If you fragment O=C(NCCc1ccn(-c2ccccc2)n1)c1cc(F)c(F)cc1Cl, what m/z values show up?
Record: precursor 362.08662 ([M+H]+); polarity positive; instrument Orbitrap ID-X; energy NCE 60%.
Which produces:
mz: [174.97574, 171.09160, 144.08066, 130.06498, 91.05406, 118.06495, 104.04932, 95.04901]
intensity: [100, 46, 13, 10, 10, 9, 7, 5]
label: ["C7H2ClF2O+", "C11H11N2+", null, null, null, null, null, null]
